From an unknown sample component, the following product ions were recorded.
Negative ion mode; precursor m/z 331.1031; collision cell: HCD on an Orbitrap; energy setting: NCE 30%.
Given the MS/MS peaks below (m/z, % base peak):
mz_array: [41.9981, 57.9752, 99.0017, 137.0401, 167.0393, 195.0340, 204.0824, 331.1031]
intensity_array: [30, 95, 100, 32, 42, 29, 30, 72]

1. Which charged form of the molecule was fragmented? [M-H]-
2. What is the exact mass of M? 332.1107
3. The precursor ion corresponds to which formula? C16H16FN4OS-
4. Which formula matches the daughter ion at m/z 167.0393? C6H7N4S-
5. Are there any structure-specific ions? 41.9981 = cyanate
6. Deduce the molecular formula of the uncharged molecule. C16H17FN4OS
7. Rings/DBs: 10
8. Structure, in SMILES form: Cc1nnc(N2CC(NC(=O)C3(c4ccc(F)cc4)CC3)C2)s1
9. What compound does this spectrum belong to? 1-(4-Fluorophenyl)-N-[1-(5-methyl-1,3,4-thiadiazol-2-yl)azetidin-3-yl]cyclopropane-1-carboxamide
